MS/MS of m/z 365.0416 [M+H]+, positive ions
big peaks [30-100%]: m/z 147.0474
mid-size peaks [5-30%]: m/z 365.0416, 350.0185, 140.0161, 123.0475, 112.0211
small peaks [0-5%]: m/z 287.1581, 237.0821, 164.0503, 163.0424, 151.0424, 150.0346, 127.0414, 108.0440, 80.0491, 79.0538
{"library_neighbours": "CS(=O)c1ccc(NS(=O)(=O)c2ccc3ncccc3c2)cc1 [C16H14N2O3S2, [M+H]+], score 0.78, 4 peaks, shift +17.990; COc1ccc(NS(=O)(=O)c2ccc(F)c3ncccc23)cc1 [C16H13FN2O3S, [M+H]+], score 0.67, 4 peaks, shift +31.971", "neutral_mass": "364.0352", "candidate_formulas": "C10H6FN10O3P (-0.8 ppm), C12H9F4N4O3P (-1.4 ppm), C16H13FN2O3S2 (-2.3 ppm), C11H18Cl2O9 (+4.2 ppm); 89 CHNOPSFCl formulas within 5 ppm", "formula": "C16H13FN2O3S2", "smiles": "C[S+]([O-])c1cccc(NS(=O)(=O)c2ccc(F)c3ncccc23)c1", "instrument": "Orbitrap ID-X", "collision_energy": "merged NCE 20/60"}
